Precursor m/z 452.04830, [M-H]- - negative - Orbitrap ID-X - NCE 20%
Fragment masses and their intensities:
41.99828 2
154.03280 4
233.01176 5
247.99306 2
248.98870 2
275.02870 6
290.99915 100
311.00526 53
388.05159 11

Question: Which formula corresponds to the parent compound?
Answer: C19H17ClFN3O5S
Question: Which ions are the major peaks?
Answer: 388.05159 C18H12ClFN3O4-, 290.99915 C13H8ClN2O2S-, 233.01176 C11H6ClN2O2-
Question: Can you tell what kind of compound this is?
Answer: Organic acids and derivatives > Carboxylic acids and derivatives > Amino acids, peptides, and analogues
Question: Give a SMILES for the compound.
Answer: Cc1onc(-c2c(F)cccc2Cl)c1C(=O)NC1C(=O)N2C1SC(C)(C)C2C(=O)O
Question: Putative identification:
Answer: Flucloxacillin
